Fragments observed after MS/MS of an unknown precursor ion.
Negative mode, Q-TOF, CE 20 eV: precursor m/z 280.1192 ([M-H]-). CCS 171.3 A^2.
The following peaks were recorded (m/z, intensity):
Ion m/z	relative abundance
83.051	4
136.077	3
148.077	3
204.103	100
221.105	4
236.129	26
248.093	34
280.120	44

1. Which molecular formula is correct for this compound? C14H19NO5
2. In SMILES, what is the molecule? CCc1ccc(C(COC)NC(=O)C2CC2C(=O)O)o1
